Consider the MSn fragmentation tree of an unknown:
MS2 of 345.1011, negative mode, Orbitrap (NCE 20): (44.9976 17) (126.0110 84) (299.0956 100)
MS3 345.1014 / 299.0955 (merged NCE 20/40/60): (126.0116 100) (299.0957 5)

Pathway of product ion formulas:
C18H18ClN2O3-, minus CH2O2 gives C17H16ClN2O-
adduct	[M+HCOO]-
formula	C17H17ClN2O
smiles	O=C(Nc1ccc(Cl)cc1)NC1CCCc2ccccc21
